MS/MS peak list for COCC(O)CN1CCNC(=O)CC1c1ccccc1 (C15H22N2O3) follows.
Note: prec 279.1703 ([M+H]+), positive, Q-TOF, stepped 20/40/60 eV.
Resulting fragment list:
- Dominant [above 30% of base peak]: 99.0558 103.0547 131.0496 174.0918
- Intermediate [5-30%]: 77.0391 125.0714 143.0819 262.1445 279.1707
- Minor [below 5%]: 130.0654 132.1022
